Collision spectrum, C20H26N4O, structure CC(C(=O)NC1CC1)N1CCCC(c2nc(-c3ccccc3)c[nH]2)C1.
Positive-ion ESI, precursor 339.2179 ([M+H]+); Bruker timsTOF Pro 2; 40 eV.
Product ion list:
m/z 254.1661 (100);
m/z 171.0926 (51);
m/z 96.0811 (13);
m/z 197.1084 (11);
m/z 110.0969 (9);
m/z 211.1237 (5);
m/z 159.0920 (4);
m/z 183.0925 (3);
m/z 226.1345 (3);
m/z 145.0765 (2);
m/z 84.0810 (2);
m/z 199.1228 (2)
